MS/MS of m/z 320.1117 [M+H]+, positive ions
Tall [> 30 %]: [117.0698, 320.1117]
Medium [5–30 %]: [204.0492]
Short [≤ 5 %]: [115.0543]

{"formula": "C15H12F3N5", "smiles": "c12ccccc1CC2CNc1cc(C(F)(F)F)nc2ncnn12", "instrument": "Orbitrap ID-X", "collision_energy": "NCE 20"}
